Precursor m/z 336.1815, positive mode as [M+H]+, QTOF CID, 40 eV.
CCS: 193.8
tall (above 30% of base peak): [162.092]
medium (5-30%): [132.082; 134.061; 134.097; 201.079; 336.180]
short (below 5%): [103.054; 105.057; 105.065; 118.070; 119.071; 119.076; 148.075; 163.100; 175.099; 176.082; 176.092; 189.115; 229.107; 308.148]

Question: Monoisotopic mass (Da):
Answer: 335.1746
Question: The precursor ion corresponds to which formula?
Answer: C19H22N5O+
Question: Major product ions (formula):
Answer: 201.079 C10H9N4O+; 162.092 C10H12NO+; 134.097 C9H12N+; 134.061 C8H8NO+; 132.082 C9H10N+
Question: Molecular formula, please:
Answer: C19H21N5O
Question: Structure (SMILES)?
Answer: CCN(C)c1ccc(C(=O)Nc2ccc(-c3nncn3C)cc2)cc1
